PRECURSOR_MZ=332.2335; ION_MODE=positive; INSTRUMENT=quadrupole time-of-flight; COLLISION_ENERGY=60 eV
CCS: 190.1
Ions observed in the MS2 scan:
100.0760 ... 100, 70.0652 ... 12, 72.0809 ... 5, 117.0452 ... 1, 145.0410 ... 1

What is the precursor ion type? [M+H]+. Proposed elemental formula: C19H29N3O2. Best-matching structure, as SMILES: C1COCCN1CC(=O)N1CCN(CCCc2ccccc2)CC1.
